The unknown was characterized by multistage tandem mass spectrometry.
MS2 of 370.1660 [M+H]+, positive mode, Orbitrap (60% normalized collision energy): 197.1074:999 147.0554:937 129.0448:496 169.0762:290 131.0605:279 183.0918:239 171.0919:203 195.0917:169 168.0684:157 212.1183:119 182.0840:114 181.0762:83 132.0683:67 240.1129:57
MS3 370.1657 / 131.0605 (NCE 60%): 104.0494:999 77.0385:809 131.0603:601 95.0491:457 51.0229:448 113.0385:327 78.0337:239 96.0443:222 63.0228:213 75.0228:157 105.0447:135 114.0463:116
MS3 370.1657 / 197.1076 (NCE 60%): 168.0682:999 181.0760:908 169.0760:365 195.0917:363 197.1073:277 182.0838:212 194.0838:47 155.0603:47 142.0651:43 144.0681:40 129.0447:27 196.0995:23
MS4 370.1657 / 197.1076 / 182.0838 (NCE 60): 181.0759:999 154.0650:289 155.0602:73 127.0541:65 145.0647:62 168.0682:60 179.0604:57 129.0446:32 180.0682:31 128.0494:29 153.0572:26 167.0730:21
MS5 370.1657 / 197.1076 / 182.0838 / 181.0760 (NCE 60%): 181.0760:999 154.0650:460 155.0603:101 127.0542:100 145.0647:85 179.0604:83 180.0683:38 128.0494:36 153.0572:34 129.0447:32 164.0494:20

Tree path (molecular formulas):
C22H20N5O+, minus C14H13N3O gives C8H7N2+
C22H20N5O+, minus C9H7N3O gives C13H13N2+, minus CH3 gives C12H10N2+, minus H gives C12H9N2+
Write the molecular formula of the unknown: C22H19N5O. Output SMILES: c1cc(C2CCN(C(=O)c3cnc4ccccc4n3)CC2)nc2ncccc12.
